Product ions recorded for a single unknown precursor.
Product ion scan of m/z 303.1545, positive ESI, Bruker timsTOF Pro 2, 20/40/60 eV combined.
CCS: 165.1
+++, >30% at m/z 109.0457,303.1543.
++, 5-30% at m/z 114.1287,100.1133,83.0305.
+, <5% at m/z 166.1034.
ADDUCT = [M+H]+
FORMULA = C14H23FN2O2S
SMILES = CCN(CC)C(C)CNS(=O)(=O)Cc1ccc(F)cc1
